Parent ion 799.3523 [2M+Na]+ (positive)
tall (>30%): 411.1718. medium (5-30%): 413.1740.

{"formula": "C21H28N2O3S", "instrument": "Bruker timsTOF Pro 2", "collision_energy": "60 eV", "ccs": "266.2"}
